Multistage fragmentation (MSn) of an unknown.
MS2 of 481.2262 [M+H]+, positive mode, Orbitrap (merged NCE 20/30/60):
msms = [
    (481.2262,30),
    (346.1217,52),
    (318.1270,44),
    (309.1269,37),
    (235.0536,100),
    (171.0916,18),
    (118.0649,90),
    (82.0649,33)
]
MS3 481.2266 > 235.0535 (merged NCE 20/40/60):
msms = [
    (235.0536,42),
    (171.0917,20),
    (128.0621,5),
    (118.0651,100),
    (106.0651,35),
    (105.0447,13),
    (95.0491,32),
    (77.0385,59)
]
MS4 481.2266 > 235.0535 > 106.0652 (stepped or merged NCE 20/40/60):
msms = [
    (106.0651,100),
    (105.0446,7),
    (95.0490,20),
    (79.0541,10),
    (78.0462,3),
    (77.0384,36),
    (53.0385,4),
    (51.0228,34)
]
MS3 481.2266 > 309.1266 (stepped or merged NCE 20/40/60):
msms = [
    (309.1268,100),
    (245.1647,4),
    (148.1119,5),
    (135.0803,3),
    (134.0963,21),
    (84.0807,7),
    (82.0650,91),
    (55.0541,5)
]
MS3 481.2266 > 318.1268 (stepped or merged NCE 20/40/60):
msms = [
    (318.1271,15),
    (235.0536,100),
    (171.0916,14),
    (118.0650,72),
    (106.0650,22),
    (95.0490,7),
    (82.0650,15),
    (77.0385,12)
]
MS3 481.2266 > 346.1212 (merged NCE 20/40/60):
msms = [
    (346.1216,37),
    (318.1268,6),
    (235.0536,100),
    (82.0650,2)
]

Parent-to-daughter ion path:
C26H33N4O3S+ -(C15H22N2O)-> C11H11N2O2S+
C26H33N4O3S+ -(C11H12N2)-> C15H21N2O3S+
C26H33N4O3S+ -(C10H13NO)-> C16H20N3O2S+
C26H33N4O3S+ -(C9H13N)-> C17H20N3O3S+
{"formula": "C26H32N4O3S", "smiles": "Cc1cc(C)c(NC(=O)C2CCN(S(=O)(=O)c3c(C)nn(-c4ccccc4)c3C)CC2)c(C)c1", "name": "1-[(3,5-DIMETHYL-1-PHENYL-1H-PYRAZOL-4-YL)SULFONYL]-N-(2,4,6-TRIMETHYLPHENYL)PIPERIDINE-4-CARBOXAMIDE"}
